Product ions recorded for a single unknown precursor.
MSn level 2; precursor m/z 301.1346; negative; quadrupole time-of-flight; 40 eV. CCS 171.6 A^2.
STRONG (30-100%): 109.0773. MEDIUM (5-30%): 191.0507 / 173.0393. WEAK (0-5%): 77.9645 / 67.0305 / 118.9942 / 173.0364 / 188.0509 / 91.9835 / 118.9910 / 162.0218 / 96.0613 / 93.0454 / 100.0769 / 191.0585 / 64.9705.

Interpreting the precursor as [M-H]- gives M = 301.1346 + 1.0073, i.e. 302.1419 Da.
32 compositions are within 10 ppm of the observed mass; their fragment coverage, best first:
C12H22N4O3S +2.0 ppm, 94%
C12H19F5N2O +0.4 ppm, 92%
C10H16F2N8O +1.2 ppm, 88%
The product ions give C12H22N4O3S and C12H19F5N2O the same support; formula: C12H22N4O3S (+2.0 ppm, RDBE 4).
Main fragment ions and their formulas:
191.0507 C6H11N2O3S-, loss of C6H10N2
173.0393 C6H9N2O2S-, loss of C6H12N2O
109.0773 C6H9N2-, loss of C6H12N2O3S
77.9645 NO2S-, loss of C12H21N3O
67.0305 C3H3N2-, loss of C9H18N2O3S
Observed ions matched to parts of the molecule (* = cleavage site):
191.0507 *S(=O)(=O)NC1(CN)CCOCC1
173.0393 *S(=O)(=O)c1cnn(C(C)C)c1
109.0773 *c1cnn(C(C)C)c1
77.9645 *NS(*)(=O)=O
Everything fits CC(C)n1cc(S(=O)(=O)NC2(CN)CCOCC2)cn1, a C12H22N4O3S molecule.
